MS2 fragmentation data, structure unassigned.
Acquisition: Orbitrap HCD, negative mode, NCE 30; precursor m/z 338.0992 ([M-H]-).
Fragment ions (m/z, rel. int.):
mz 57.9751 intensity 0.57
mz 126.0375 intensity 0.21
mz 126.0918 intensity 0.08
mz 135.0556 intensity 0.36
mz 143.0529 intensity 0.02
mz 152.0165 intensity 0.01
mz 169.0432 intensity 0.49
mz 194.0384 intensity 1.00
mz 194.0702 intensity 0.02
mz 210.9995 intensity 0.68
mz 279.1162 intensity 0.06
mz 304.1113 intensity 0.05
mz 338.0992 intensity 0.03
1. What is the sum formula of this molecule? C15H21N3O2S2
2. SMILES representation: Cc1sc(NC(=S)NC(=O)C2CCCCC2)c(C(N)=O)c1C
